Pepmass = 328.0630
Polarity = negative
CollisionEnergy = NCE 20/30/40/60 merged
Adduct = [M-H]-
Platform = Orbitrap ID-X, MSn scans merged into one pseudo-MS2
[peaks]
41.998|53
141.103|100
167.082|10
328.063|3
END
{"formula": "C14H17Cl2N3O2", "precursor_ion": "C14H16Cl2N3O2-", "fragments": "167.082 C8H11N2O2-, 141.103 C7H13N2O-, 41.998 CNO-", "diagnostic_ions": "41.998 = cyanate", "name": "2-(cyclohexylcarbonyl)-N-(3,4-dichlorophenyl)hydrazinecarboxamide", "smiles": "O=C(NNC(=O)C1CCCCC1)Nc1ccc(Cl)c(Cl)c1"}
